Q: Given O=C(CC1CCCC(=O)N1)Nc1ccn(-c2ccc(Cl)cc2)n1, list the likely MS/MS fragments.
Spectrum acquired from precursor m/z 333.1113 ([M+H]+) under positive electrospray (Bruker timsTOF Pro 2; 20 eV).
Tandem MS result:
98.060 284
140.071 147
194.049 864
218.048 103
236.059 999
315.101 45
333.111 416
